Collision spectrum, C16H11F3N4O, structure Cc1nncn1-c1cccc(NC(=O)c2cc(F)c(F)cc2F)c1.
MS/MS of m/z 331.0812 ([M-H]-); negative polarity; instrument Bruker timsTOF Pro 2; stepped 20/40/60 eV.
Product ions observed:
strong (>30%): 111.006 [C6HF2-] 131.012 [C6H2F3-] 158.036 331.082 [C16H10F3N4O-]
medium (5-30%): 90.999 [C6F-] 199.062 [C10H7N4O-]
